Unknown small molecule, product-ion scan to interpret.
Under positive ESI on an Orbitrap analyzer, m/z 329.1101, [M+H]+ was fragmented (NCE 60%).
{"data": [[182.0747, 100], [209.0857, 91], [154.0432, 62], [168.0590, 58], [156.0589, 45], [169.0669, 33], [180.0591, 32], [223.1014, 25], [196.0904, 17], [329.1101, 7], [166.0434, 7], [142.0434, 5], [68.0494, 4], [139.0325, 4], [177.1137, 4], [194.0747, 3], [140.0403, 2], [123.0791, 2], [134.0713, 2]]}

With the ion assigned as [M+H]+, the free molecule has mass 329.1101 - 1.0073 = 328.1028.
Elemental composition C13H20N4O2S2 (+0.2 ppm, RDBE 6), picked from 39 formulas within 5 ppm.
Peak-by-peak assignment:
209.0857 C9H13N4S+, loss of C4H8O2S
182.0747 C8H12N3S+, loss of C5H9NO2S
168.0590 C7H10N3S+, loss of C6H11NO2S
156.0589 C6H10N3S+, loss of C7H11NO2S
154.0432 C6H8N3S+, loss of C7H13NO2S
Cleavage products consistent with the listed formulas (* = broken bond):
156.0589 *N(*)c1cc(C)nc(SC)n1
154.0432 *N(*)c1cc(C)nc(SC)n1
The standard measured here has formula C13H20N4O2S2 and structure CSc1nc(C)cc(N2CCN(S(=O)(=O)C3CC3)CC2)n1.
